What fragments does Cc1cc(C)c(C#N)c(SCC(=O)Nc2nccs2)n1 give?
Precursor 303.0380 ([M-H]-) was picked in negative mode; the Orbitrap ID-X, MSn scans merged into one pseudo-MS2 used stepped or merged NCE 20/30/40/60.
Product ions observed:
57.9756 338 [CNS-] / 65.0144 146 / 99.0017 51 [C3H3N2S-] /
115.9632 120 / 129.0458 183 [C8H5N2-] / 162.0256 74 [C8H6N2S-] /
163.0333 760 [C8H7N2S-] / 171.0675 999 / 175.0334 113 [C9H7N2S-] /
203.0281 147 [C10H7N2OS-] / 229.0549 809
